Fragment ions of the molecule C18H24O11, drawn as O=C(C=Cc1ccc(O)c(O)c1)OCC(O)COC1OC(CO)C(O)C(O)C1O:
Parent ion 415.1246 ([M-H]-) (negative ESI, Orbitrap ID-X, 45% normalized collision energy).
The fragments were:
abundant (over 30%): 135.0444 [C8H7O2-]	161.0235 [C9H5O3-]	179.0341 [C9H7O4-]. less abundant (5 to 30%): 44.9976 [CHO2-]	101.0238 [C4H5O3-]	285.0394. low abundance (up to 5%): 59.0132 [C2H3O2-]	71.0133 [C3H3O2-].
